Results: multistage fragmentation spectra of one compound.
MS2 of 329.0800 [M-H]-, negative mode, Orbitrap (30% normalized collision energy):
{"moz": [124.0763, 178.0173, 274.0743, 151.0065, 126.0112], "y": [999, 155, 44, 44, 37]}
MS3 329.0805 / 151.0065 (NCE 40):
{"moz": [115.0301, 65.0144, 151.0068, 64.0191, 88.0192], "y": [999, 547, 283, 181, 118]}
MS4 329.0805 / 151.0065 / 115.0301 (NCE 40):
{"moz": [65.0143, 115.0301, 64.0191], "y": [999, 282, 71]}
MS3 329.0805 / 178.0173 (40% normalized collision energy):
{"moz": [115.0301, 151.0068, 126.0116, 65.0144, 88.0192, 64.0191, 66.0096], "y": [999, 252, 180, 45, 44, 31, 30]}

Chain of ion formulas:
C16H14ClN4O2-, minus C9H10N2O2 gives C7H4ClN2-, minus ClH gives C7H3N2-
C16H14ClN4O2-, minus C8H9NO2 gives C8H5ClN3-
1. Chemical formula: C16H15ClN4O2
2. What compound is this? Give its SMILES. CC(C)(C)c1cc(C(=O)C(C#N)=NNc2cccc(Cl)c2)no1
3. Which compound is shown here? ESI-09
